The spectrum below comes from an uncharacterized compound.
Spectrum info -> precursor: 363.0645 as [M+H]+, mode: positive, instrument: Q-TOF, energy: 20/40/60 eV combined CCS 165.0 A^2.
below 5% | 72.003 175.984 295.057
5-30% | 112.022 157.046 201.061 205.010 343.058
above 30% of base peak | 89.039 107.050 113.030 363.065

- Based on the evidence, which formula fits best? C14H16F2N2O3S2
- SMILES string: Cc1nc(C)c(S(=O)(=O)N(C)Cc2ccc(OC(F)F)cc2)s1
